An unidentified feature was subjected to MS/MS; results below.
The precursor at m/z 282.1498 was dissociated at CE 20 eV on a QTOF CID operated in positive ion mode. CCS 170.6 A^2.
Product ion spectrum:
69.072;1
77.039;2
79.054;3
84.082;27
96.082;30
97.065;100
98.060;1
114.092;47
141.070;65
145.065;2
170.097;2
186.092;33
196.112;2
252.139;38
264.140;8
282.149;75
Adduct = [M+H-H2O]+
Formula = C18H21NO3
Groups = amide, alcohol, benzene ring
Smiles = O=C(Cc1cccc2ccccc12)NCC1(O)CCOCC1
